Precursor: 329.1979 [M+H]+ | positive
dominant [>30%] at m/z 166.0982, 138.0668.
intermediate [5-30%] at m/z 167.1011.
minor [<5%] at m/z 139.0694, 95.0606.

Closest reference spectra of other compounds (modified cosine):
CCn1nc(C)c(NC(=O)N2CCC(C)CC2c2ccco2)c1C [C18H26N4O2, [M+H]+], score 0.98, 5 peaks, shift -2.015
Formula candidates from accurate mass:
C11H24N10S (0.0 ppm), C18H24N4O2 (+2.1 ppm), C10H28N6O4S (+4.1 ppm), C13H30FN2O4P (-6.4 ppm), C11H29FN6S2 (+8.3 ppm); 29 CHNOPSFCl formulas within 10 ppm
Molecular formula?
C18H24N4O2
Which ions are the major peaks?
166.0982 C8H12N3O+, 138.0668 C6H8N3O+, 95.0606 C5H7N2+
Which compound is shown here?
N-(1-ethyl-3,5-dimethyl-1H-pyrazol-4-yl)-N'-(2,4,6-trimethylphenyl)ethanediamide
Which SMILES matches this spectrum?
CCn1nc(C)c(NC(=O)C(=O)Nc2c(C)cc(C)cc2C)c1C
MS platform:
Bruker timsTOF Pro 2
CE:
40 eV
CCS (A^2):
192.5
